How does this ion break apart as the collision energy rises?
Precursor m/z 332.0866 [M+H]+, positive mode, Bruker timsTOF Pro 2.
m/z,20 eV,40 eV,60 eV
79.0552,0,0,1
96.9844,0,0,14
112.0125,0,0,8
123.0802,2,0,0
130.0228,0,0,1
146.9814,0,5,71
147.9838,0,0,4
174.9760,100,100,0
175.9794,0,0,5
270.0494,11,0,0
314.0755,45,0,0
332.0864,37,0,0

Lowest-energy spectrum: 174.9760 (C7H2ClF2O+) on top. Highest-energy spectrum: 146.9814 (C6H2ClF2+) on top.
- Which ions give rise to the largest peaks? 314.0755 C15H15ClF2NO2+; 270.0494 C13H11ClF2NO+; 174.9760 C7H2ClF2O+; 146.9814 C6H2ClF2+
- Neutral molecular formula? C15H16ClF2NO3
- What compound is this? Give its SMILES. O=C(O)CC1CCCN(C(=O)c2cc(F)c(F)cc2Cl)CC1
